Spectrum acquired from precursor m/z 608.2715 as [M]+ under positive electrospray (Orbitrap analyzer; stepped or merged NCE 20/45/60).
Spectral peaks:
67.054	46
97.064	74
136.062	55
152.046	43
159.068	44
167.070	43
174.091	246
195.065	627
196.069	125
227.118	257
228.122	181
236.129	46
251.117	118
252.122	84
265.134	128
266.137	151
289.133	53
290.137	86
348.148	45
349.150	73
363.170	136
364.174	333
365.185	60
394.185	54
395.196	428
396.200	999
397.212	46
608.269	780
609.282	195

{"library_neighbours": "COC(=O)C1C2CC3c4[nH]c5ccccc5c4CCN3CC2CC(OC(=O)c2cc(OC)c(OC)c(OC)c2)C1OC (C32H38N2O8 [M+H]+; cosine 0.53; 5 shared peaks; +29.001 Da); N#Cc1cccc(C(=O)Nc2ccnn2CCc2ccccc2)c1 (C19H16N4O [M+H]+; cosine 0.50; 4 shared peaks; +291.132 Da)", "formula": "C33H40N2O9", "precursor_ion": "C33H40N2O9+", "fragments": "396.200 C20H30NO7+; 395.196 C23H27N2O4+; 364.174 C19H26NO6+; 363.170 C22H23N2O3+; 266.137 C14H20NO4+; 227.118 C14H15N2O+; 195.065 C10H11O4+; 174.091 C11H12NO+", "class": "Yohimbine alkaloids", "smiles": "COC(=O)C1C2CC3c4[nH]c5cc(OC)ccc5c4CCN3CC2CC(OC(=O)c2cc(OC)c(OC)c(OC)c2)C1OC", "name": "reserpine", "reported_from": "Rauvolfia serpentina, Rauvolfia verticillata, Alstonia constricta and others"}
